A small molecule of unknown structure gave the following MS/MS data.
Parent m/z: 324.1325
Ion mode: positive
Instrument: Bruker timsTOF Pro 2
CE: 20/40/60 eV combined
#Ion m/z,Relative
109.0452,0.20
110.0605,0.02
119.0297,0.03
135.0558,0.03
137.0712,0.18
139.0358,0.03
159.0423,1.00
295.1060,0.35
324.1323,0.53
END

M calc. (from [M+H]+): 324.1325 - 1.0073 = 323.1252 Da
Got 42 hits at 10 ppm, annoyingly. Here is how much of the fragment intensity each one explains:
C11H14FN9O2 -0.7 ppm, 98%
C11H22FN5OS2 +0.8 ppm, 97%
C11H22N3O6P +1.9 ppm, 84%
C16H16F3N3O +2.1 ppm, 100%
C14H13N9O +2.8 ppm, 86%
On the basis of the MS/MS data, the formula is C16H16F3N3O (+2.1 ppm; 9 rings and double bonds).
Fragments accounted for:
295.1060 C15H14F3N2O+, loss of CH3N
159.0423 C8H6F3+, loss of C8H11N3O
137.0712 C7H9N2O+, loss of C9H8F3N
119.0297 C8H4F+, loss of C8H13F2N3O
109.0452 C7H6F+, loss of C9H11F2N3O
Parts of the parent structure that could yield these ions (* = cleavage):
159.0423 *Cc1cccc(C(F)(F)F)c1
Answer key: 3-{[3-(trifluoromethyl)phenyl]methyl}-3H,4H,5H,6H,7H,8H,9H-pyrimido[4,5-d]azepin-4-one (C16H16F3N3O); SMILES O=c1c2c(ncn1Cc1cccc(C(F)(F)F)c1)CCNCC2
